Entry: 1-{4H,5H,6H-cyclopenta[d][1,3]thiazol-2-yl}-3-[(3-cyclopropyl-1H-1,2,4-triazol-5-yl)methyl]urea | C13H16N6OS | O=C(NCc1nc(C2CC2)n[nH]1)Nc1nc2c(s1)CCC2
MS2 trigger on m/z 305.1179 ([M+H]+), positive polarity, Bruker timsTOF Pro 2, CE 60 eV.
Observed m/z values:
{65.0383, 119} / {68.0502, 211} / {80.0490, 36} / {81.0451, 43} / {81.0591, 39} / {82.0300, 82} / {85.9692, 48} / {97.0114, 49} / {99.0266, 348} / {122.0712, 480} "C6H8N3+" / {138.9957, 105} "C5H3N2OS+" / {139.0344, 62} / {140.0155, 112} / {141.0486, 66} "C6H9N2S+" / {167.0280, 999} "C7H7N2OS+" / {169.0244, 81}
